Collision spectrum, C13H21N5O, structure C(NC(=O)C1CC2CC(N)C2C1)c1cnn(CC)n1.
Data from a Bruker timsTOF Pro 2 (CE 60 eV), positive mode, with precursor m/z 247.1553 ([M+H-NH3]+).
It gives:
major [> 30 %]: [77.0397 [C6H5+] 82.0412 [C3H4N3+] 91.0552 [C7H7+]]
moderate [5–30 %]: [93.0705 [C7H9+] 110.0721 [C5H8N3+]]
Ion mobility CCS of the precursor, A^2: 159.6
